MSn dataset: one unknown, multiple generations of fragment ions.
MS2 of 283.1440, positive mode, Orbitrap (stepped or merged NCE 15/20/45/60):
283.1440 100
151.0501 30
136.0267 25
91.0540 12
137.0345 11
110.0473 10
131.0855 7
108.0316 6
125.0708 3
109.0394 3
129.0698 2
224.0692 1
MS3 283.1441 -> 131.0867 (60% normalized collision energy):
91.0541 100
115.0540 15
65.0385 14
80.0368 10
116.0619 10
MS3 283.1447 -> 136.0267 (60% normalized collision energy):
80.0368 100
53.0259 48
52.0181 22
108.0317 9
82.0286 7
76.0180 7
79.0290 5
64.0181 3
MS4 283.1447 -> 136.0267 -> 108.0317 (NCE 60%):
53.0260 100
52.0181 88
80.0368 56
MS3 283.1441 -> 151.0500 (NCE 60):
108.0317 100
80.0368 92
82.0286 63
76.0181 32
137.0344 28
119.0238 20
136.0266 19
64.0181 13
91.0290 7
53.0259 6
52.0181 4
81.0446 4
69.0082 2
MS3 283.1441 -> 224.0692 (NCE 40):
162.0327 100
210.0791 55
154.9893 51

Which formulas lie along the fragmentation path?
C17H19N2O2+ -(C11H15)-> C6H4N2O2+ -(CO)-> C5H4N2O+
C17H19N2O2+ -(C10H12)-> C7H7N2O2+
C17H19N2O2+ -(C3H9N)-> C14H10NO2+
{"adduct": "[M+H]+", "formula": "C17H18N2O2", "smiles": "COc1ccc(NC(=O)C(c2ccccc2)C2CC2)cn1"}
